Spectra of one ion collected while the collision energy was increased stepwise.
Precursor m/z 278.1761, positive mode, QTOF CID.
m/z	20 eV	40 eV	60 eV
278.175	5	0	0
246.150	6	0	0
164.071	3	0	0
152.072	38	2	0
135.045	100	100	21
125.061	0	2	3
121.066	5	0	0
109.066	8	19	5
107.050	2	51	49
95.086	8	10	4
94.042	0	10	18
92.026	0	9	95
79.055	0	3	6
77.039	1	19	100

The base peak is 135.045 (C8H7O2+) when the collision energy is low and 77.039 (C6H5+) when it is high.
{"adduct": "[M+H]+", "fragments": "152.072 C8H10NO2+; 135.045 C8H7O2+; 109.066 C7H9O+; 107.050 C7H7O+; 94.042 C6H6O+; 92.026 C6H4O+; 77.039 C6H5+", "formula": "C16H23NO3", "name": "3-methoxy-N-{2-[1-(methoxymethyl)cyclobutyl]ethyl}benzamide", "smiles": "c1(OC)cccc(C(=O)NCCC2(COC)CCC2)c1"}
